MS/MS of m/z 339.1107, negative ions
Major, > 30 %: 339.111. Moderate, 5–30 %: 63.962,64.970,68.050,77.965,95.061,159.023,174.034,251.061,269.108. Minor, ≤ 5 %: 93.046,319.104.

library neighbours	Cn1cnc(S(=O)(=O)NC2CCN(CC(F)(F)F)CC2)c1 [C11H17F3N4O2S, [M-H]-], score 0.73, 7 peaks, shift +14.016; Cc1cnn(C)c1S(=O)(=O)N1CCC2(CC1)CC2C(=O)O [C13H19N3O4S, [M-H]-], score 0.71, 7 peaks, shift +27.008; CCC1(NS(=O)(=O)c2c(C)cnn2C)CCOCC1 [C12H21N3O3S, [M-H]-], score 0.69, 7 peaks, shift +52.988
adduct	[M-H]-
formula	C12H19F3N4O2S
smiles	Cc1cnn(C)c1S(=O)(=O)NC1CCN(CC(F)(F)F)CC1
instrument	Orbitrap ID-X, MSn scans merged into one pseudo-MS2
collision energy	merged NCE 20/40/45/60
